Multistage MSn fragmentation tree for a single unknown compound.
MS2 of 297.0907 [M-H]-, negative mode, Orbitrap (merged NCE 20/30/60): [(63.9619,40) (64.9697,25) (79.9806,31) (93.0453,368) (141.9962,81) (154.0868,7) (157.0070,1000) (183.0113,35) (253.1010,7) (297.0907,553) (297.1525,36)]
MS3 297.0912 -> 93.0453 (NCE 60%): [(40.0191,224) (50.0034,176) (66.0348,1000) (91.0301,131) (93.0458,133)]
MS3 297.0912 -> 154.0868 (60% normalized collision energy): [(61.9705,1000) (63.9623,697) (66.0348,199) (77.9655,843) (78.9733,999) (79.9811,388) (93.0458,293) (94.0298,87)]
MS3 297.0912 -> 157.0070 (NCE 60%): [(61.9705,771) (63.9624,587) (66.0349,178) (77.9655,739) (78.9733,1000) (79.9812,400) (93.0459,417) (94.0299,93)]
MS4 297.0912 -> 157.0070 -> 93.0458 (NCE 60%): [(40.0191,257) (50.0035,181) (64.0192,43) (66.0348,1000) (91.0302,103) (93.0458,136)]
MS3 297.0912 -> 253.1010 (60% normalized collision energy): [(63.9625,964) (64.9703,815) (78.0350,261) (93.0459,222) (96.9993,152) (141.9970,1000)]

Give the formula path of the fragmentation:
C13H17N2O4S- -(C5H5NO2S)-> C8H12NO2-
C13H17N2O4S- -(C8H12O2)-> C5H5N2O2S-
C13H17N2O4S- -(CO2)-> C12H17N2O2S-
1. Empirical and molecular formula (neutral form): C13H18N2O4S
2. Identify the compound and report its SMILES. OC(=O)C1CCC(CNS(=O)(=O)c2cccnc2)CC1
3. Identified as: (1r,4r)-4-[(pyridine-3-sulfonamido)methyl]cyclohexane-1-carboxylic acid
